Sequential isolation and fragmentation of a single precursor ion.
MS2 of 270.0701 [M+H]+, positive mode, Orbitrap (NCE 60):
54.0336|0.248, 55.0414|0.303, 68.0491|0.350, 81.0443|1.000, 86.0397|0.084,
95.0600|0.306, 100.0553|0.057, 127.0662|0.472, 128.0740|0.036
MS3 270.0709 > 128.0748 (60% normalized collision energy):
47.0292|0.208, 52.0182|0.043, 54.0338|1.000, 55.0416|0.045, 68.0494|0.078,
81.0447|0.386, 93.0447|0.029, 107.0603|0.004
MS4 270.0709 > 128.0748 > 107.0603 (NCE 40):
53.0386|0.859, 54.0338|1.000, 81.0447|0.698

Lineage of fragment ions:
C11H13FN3O2S+ -(C5H4NO2S)-> C6H9FN2+ -(FH2)-> C6H7N2+
MolecularFormula:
C11H12FN3O2S
Structure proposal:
O=S(=O)(Cc1cnn(CCF)c1)c1ccccn1
